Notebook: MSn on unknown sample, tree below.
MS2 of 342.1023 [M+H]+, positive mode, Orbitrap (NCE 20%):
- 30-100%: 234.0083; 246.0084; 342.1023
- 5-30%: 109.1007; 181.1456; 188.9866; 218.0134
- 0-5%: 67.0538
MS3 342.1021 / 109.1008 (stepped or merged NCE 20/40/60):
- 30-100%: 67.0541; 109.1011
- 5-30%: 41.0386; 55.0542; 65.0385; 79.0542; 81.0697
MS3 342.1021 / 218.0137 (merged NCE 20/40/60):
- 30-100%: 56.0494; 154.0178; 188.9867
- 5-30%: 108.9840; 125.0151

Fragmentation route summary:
C17H22Cl2NO2+, minus C9H9Cl2NO2 gives C8H13+
C17H22Cl2NO2+, minus C8H12O gives C9H10Cl2NO+
1. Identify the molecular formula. C17H21Cl2NO2
2. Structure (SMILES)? CC(Oc1ccc(Cl)cc1Cl)C(=O)NCCC1=CCCCC1
3. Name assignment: N-(2-cyclohex-1-en-1-ylethyl)-2-(2,4-dichlorophenoxy)propanamide
